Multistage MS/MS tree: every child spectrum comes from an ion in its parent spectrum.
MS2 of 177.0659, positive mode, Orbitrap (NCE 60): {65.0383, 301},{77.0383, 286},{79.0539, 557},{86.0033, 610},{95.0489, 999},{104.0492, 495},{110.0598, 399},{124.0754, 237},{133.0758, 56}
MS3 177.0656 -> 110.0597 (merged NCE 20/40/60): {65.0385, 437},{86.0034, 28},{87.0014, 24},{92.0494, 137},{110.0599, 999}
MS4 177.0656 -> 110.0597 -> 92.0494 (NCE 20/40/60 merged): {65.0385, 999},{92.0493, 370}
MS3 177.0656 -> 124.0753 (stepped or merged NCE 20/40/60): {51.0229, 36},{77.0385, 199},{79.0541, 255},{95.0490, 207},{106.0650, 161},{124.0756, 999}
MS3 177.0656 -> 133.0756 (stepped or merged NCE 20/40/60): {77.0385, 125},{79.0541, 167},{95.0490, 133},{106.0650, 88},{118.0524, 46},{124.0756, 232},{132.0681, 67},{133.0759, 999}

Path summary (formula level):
C9H9N2O2+ -(CO2)-> C8H9N2+
Fragmented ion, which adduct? [M+H]+. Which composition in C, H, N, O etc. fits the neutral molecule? C9H8N2O2. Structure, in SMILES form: Cc1ccn2ncc(C(=O)O)c2c1.
